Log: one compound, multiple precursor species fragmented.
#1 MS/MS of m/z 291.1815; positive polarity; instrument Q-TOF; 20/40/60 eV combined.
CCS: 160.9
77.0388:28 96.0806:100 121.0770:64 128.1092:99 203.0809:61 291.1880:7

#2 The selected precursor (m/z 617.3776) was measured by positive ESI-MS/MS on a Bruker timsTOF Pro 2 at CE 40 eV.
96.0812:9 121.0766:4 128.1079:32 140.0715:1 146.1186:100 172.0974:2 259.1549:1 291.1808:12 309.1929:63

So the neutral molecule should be 308.1848 from 291.1815 as [M+H-H2O]+, 308.1852 from 617.3776 as [2M+H]+.
What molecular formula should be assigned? C15H24N4O3. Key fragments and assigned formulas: from the [M+H-H2O]+ precursor, 128.1092 C7H14NO+; 121.0770 C7H9N2+; 96.0806 C6H10N+; 77.0388 C6H5+. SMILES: COCC1(O)CCN(C(=O)NC2CCc3cn[nH]c3C2)CC1.
